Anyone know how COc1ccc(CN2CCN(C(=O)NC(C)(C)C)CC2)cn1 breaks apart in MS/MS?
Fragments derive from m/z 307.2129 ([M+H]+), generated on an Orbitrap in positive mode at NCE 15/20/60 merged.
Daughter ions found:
strong (>30%): 122.0597 [C7H8NO+] 208.1446 [C11H18N3O+]
medium (5-30%): 53.0383 [C4H5+] 94.0648 [C6H8N+]
weak (<5%): 67.0539 [C5H7+]
